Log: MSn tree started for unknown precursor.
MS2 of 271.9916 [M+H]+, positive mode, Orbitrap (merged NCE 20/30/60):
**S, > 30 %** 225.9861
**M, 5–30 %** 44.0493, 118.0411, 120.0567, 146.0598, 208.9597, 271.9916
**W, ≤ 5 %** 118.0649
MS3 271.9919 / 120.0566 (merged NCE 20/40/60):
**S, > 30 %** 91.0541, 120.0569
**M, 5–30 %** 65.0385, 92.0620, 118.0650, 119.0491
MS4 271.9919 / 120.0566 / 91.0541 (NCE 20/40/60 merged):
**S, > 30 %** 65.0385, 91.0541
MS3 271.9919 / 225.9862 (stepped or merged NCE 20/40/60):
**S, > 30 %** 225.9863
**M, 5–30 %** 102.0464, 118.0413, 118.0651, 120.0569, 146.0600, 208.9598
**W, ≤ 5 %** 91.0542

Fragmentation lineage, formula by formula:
C10H11BrNO3+, minus C2H3BrNO2 gives C8H8O+, minus CHO gives C7H7+
C10H11BrNO3+, minus CH2O2 gives C9H9BrNO+
Formula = C10H10BrNO3
Smiles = O=C(O)C1NCCOc2ccc(Br)cc21
